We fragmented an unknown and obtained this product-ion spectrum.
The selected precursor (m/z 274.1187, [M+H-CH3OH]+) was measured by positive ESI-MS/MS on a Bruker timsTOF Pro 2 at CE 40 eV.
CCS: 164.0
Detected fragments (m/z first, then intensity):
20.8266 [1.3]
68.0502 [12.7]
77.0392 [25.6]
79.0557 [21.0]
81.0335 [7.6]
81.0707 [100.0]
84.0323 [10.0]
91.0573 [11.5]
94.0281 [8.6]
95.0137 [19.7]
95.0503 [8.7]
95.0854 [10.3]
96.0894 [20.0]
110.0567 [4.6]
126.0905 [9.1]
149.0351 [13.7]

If [M+H-CH3OH]+ is correct, the neutral compound is 274.1187 + 31.0189 = 305.1376 Da.
With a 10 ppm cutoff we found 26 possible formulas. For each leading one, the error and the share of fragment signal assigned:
C15H19N3O4 +0.3 ppm, 88%
C10H20ClN7O2 +3.1 ppm, 87%
C12H20FN3O5 -3.5 ppm, 88%
C9H20N7O3P +3.7 ppm, 87%
Rather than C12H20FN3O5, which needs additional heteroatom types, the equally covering C15H19N3O4 is selected (+0.3 ppm, RDBE 8).
MS2 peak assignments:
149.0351 C7H5N2O2+, loss of C7H11NO
95.0854 C7H11+, loss of C7H5N3O3
84.0323 C3H4N2O+, loss of C11H12NO2
81.0707 C6H9+, loss of C8H7N3O3
79.0557 C6H7+, loss of C8H9N3O3
77.0392 C6H5+, loss of C8H11N3O3
68.0502 C4H6N+, loss of C10H10N2O3
ID: C=CC(C)(CCOC)C(=O)NCc1noc(-c2ccco2)n1  FORMULA: C15H19N3O4
